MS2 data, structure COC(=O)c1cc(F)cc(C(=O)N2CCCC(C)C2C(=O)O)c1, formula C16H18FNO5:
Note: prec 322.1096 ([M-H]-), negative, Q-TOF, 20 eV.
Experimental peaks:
153.0367  14 = C8H6FO2-
258.1142  10
276.1040  5 = C15H15FNO3-
278.1199  100 = C15H17FNO3-
322.1101  45 = C16H17FNO5-
Ion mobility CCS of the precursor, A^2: 175.7
